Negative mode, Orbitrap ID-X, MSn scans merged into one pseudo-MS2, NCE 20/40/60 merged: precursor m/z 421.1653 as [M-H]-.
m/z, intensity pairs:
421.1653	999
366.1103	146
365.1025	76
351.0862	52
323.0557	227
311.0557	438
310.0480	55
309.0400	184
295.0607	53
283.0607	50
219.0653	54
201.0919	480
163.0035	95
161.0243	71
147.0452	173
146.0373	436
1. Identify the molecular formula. C25H26O6
2. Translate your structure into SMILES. CC(C)=CCc1cc(-c2cc(=O)c3c(O)cc(O)c(CC=C(C)C)c3o2)cc(O)c1O
3. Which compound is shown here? Epimedokoreanin B
